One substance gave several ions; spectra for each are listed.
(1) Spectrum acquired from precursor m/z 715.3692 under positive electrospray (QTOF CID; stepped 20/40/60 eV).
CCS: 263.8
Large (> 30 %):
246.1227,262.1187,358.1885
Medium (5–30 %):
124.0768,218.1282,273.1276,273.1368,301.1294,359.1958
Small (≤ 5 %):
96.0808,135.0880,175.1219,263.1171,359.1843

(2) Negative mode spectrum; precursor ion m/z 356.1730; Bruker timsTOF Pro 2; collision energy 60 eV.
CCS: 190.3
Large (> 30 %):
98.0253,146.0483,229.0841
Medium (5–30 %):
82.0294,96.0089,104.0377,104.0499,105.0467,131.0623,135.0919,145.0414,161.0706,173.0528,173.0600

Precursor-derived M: 357.1810 from 715.3692 as [2M+H]+, 357.1803 from 356.1730 as [M-H]-.
Anyone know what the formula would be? C18H23N5O3. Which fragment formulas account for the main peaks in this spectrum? from the [2M+H]+ precursor, 358.1885 C18H24N5O3+, 301.1294 C15H17N4O3+, 262.1187 C13H16N3O3+, 246.1227 C13H16N3O2+, 218.1282 C12H16N3O+. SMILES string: Cc1cc(CNC(=O)C2CC(=O)N(C3CC3)C2c2cnn(C)c2C)on1.
